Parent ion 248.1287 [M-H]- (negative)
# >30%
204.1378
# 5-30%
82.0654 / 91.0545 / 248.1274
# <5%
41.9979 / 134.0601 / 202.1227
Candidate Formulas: C12H21F2NS (-1.2 ppm), C9H20ClN5O (+1.4 ppm), C14H19NO3 (-2.1 ppm), C7H16FN7O2 (+4.1 ppm), C7H19N7OS (-4.8 ppm); 6 CHNOPSFCl formulas within 5 ppm
Formula: C14H19NO3
Fragments: 204.1378 C13H18NO-, 134.0601 C8H8NO-, 91.0545 C7H7-, 82.0654 C5H8N-
Smiles: c1ccc(C)cc1C(=O)NC(CC(C)C)C(=O)O
Instrument: Orbitrap ID-X
Collision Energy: NCE 30
